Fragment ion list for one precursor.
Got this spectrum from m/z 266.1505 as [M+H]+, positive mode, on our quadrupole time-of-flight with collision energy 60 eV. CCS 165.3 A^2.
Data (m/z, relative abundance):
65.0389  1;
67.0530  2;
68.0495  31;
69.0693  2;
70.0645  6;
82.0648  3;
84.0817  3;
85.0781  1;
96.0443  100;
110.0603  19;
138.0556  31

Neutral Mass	265.1426
Precursor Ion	C13H20N3O3+
Fragments	138.0556 C7H8NO2+, 110.0603 C6H8NO+, 96.0443 C5H6NO+, 70.0645 C4H8N+, 68.0495 C4H6N+
Diagnostic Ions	84.0817 = tetrahydropyridinium (piperidine type)
Formula	C13H19N3O3
Rdbe	6
Groups	amide; lactam
Name	2-ethyl-5-methyl-N-(2-methyl-6-oxopiperidin-3-yl)-1,3-oxazole-4-carboxamide
Smiles	CCc1nc(C(=O)NC2CCC(=O)NC2C)c(C)o1
